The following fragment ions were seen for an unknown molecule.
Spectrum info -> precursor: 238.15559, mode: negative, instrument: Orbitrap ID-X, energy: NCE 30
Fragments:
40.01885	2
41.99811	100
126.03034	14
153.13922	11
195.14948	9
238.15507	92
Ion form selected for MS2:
[M-H]-
Q: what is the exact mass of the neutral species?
239.1634
Which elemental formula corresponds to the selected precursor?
C12H20N3O2-
Key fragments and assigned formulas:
126.03034 C4H4N3O2-, 41.99811 CNO-
The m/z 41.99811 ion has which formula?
CNO-
Determine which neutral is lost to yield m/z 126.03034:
C8H16
Diagnostic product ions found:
41.99811 = cyanate
Determine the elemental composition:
C12H21N3O2
Total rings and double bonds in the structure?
4
Compound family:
Organoheterocyclic compounds > Diazines > Pyrimidines and pyrimidine derivatives
Which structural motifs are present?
pyrimidine; long alkyl chain
Structure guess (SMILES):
CCCCCCCCNc1cc(=O)[nH]c(=O)[nH]1
